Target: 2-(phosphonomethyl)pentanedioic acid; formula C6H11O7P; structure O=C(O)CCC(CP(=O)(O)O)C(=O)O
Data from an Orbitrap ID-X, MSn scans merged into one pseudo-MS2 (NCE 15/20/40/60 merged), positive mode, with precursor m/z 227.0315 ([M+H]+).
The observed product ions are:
Medium: 71.0491 [C4H7O+],121.0049 [C3H6O3P+],163.0156 [C5H8O4P+],135.0206 [C4H8O3P+]
Large: 191.0105 [C6H8O5P+],55.0178 [C3H3O+],209.0213 [C6H10O6P+],148.9999 [C4H6O4P+]
